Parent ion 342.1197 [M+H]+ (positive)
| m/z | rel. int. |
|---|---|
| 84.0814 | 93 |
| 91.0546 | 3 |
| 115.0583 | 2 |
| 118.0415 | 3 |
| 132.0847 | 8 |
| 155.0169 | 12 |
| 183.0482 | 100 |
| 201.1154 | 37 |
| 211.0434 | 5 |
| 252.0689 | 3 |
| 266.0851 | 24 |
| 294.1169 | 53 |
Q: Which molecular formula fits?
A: C16H23NO3S2
Q: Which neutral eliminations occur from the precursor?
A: CH4S (methanethiol) to 294.1169
Q: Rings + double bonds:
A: 6
Q: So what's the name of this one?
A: 2-[3-(ethanesulfonyl)phenyl]-1-{2-[(methylsulfanyl)methyl]pyrrolidin-1-yl}ethan-1-one
Q: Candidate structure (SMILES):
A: CCS(=O)(=O)c1cccc(CC(=O)N2CCCC2CSC)c1
Q: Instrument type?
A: Bruker timsTOF Pro 2
Q: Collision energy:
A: 40 eV
Q: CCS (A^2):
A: 175.2
